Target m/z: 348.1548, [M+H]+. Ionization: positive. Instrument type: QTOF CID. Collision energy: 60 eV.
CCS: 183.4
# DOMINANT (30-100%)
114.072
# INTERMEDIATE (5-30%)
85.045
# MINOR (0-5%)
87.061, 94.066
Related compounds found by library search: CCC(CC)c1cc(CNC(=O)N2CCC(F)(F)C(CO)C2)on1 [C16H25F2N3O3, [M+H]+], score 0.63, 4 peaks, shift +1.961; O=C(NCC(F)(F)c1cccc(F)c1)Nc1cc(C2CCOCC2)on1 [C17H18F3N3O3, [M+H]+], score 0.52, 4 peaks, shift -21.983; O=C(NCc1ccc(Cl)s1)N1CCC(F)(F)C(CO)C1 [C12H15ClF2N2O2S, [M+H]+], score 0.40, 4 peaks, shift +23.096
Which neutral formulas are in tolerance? C14H25ClF3NO3 (+0.1 ppm), C20H26ClNS (+0.2 ppm), C18H22FN3OS (+2.2 ppm), C10H18FN9O4 (+2.7 ppm), C19H23FNO2P (+7.1 ppm); 62 CHNOPSFCl formulas within 10 ppm
Provide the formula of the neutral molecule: C18H22FN3OS
Identify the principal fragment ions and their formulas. 114.072 C6H9FN+, 85.045 C5H6F+
Neutral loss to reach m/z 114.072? C12H14N2OS
RDB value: 9
Elucidated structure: N#Cc1c(NC(=O)CCN2CCC=C(F)C2)sc2c1CCCCC2
